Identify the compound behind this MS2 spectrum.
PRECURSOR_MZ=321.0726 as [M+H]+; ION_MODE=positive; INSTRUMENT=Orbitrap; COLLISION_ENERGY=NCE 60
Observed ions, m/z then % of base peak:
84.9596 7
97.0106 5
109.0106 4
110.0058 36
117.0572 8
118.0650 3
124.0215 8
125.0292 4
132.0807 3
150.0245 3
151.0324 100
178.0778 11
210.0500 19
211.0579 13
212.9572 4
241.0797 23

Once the [M+H]+ adduct is accounted for, M = 321.0726 - 1.0073 = 320.0653 Da.
5 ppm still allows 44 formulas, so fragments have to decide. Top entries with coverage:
C15H16N2O2S2 0.0 ppm, 95%
C13H10F2N6S -0.8 ppm, 74%
C10H17ClN6S2 +2.7 ppm, 69%
C10H11F3N6OS -4.3 ppm, 86%
On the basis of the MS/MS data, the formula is C15H16N2O2S2 (0.0 ppm; 9 rings and double bonds).
My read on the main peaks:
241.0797 C14H13N2S+, loss of CH4O2S
211.0579 C14H11S+, loss of CH6N2O2S
210.0500 C14H10S+, loss of CH7N2O2S
151.0324 C7H7N2S+, loss of C8H10O2S
125.0292 C6H7NS+, loss of C9H10NO2S
124.0215 C6H6NS+, loss of C9H11NO2S
117.0572 C8H7N+, loss of C7H10NO2S2
110.0058 C5H4NS+, loss of C10H13NO2S
109.0106 C6H5S+, loss of C9H12N2O2S
Annotation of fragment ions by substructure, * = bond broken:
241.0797 *N1N=C(c2cccs2)CC1c1ccccc1C
151.0324 *C1CC(c2cccs2)=NN1*
125.0292 *CC(=N*)c1cccs1
124.0215 *CC(=N*)c1cccs1
Spectrum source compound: Cc1ccccc1C1CC(c2cccs2)=NN1S(C)(=O)=O, C15H16N2O2S2.
